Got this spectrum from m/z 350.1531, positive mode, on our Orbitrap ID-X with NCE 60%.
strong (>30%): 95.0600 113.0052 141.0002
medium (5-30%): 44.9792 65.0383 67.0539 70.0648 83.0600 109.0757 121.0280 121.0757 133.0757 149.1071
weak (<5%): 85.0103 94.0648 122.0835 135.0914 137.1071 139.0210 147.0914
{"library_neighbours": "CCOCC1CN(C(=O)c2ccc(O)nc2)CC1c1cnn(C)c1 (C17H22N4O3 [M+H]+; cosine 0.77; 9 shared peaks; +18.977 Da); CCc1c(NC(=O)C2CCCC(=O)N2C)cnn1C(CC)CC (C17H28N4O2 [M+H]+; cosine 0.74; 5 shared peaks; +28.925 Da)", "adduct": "[M+H]+", "neutral_mass": "349.1460", "formula": "C17H23N3O3S", "fragments": "149.1071 C9H13N2+, 141.0002 C6H5O2S+, 121.0757 C7H9N2+, 113.0052 C5H5OS+, 95.0600 C5H7N2+", "smiles": "CCOc1ccccc1S(=O)(=O)N1CCCC(c2cnn(C)c2)C1"}
